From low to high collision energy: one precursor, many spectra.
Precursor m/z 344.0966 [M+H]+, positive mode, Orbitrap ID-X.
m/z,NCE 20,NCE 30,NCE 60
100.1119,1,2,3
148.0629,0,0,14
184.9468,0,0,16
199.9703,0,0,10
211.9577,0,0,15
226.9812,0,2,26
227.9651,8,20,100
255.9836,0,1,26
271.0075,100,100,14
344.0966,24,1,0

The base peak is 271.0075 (C10H12BrN2O2+) when the collision energy is low and 227.9651 (C8H7BrNO2+) when it is high.
1. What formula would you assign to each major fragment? 271.0075 C10H12BrN2O2+, 255.9836 C9H9BrN2O2+, 227.9651 C8H7BrNO2+, 226.9812 C8H8BrN2O+, 211.9577 C7H5BrN2O+, 184.9468 C6H4BrNO+, 148.0629 C8H8N2O+
2. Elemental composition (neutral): C14H22BrN3O2
3. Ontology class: Aminophenyl ethers
4. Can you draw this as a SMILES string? CCN(CC)CCNC(=O)c1cc(Br)c(N)cc1OC
5. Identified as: bromopride
